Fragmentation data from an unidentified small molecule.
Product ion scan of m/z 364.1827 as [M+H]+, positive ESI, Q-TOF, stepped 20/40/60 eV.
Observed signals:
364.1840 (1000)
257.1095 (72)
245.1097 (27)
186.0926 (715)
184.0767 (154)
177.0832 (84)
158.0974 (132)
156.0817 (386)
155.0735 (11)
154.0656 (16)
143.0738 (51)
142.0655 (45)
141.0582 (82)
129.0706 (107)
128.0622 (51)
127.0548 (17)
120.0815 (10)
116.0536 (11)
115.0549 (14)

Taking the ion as [M+H]+, the neutral mass is 364.1827 - 1.0073 = 363.1754 Da.
53 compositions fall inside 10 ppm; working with C22H22FN3O (+2.0 ppm; RDBE 13).
Which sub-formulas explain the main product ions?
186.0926 C12H12NO+, loss of C10H11FN2
184.0767 C12H10NO+, loss of C10H13FN2
177.0832 C10H10FN2+, loss of C12H13NO
142.0655 C10H8N+, loss of C12H15FN2O
Pieces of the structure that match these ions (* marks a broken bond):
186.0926 *C(=O)c1cc2cc(C)ccc2nc1C
184.0767 *C(=O)c1cc2cc(C)ccc2nc1C
177.0832 *N1CCN(c2ccccc2F)CC1
What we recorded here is 3-[4-(2-fluorophenyl)piperazine-1-carbonyl]-2,6-dimethylquinoline, with formula C22H22FN3O and SMILES Cc1ccc2nc(C)c(C(=O)N3CCN(c4ccccc4F)CC3)cc2c1.
